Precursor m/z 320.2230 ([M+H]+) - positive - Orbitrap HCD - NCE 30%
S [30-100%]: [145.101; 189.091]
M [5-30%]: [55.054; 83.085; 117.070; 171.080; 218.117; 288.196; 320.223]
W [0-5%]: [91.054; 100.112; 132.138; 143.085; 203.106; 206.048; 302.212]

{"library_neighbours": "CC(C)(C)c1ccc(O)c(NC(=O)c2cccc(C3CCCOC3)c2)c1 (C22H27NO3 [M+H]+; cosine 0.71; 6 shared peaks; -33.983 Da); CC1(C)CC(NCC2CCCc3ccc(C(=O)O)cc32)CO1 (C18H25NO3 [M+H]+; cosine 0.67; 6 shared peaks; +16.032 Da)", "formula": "C19H29NO3", "smiles": "COCC(CC(C)C)NCC1CCCc2ccc(C(=O)O)cc21"}
